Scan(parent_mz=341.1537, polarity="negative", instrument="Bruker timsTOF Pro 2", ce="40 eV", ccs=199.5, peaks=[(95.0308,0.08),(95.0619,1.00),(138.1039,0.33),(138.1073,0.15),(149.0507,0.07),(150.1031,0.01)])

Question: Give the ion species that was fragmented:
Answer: [M-H]-
Question: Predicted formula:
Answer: C17H19FN6O
Question: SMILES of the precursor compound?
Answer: Fc1ccccc1-n1cc(NC(=O)NC(C)Cc2cc(C)[nH]n2)cn1
